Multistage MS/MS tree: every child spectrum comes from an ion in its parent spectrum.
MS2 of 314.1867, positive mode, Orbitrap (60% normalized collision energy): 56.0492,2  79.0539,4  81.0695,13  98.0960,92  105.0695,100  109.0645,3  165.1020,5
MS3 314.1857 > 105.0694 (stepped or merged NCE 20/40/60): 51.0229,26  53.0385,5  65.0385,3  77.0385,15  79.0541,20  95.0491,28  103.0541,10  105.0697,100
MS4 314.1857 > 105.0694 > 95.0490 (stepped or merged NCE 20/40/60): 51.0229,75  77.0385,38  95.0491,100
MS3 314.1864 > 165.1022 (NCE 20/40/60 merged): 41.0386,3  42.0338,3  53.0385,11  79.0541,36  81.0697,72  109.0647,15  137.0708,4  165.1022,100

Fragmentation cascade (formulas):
C18H24N3O2+ -(C10H15N3O2)-> C8H9+
C18H24N3O2+ -(C9H11NO)-> C9H13N2O+
- Ion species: [M+H]+
- Give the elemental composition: C18H23N3O2
- Deduced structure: Cc1noc(C2(NC(=O)Cc3ccccc3C)CCCCC2)n1
